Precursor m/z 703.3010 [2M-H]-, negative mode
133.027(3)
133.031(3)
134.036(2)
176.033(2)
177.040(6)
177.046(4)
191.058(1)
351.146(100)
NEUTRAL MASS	352.1535
FORMULA	C19H20N4O3
FRAGMENTS	351.146 C19H19N4O3-
GROUPS	amide; methoxy; benzene ring; pyridine; imidazole
SMILES	COc1ccc(C2(NC(=O)c3cnc4[nH]c(=O)[nH]c4c3)CCCC2)cc1
INSTRUMENT	Bruker timsTOF Pro 2
COLLISION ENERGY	60 eV
CCS	274.2
